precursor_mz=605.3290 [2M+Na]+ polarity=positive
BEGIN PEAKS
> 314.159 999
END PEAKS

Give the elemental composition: C14H21N5O2
Assign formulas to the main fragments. 314.159 C14H21N5NaO2+
Instrument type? Bruker timsTOF Pro 2
Energy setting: 40 eV
Collision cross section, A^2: 231.7
